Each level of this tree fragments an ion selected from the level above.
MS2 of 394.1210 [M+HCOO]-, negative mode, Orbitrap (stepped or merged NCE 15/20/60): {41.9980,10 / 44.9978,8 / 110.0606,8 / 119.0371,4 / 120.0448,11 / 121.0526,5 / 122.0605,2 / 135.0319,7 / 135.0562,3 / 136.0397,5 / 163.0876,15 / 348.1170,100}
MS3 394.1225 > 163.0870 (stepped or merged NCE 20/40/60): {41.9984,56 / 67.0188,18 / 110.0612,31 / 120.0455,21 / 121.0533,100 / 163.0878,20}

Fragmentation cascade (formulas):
C18H18F2N3O5- -(C9H7F2NO4)-> C9H11N2O-
FORMULA	C17H17F2N3O3
SMILES	CC(C(=O)Nc1cccc(OC(F)F)c1)n1nc2c(cc1=O)CCC2
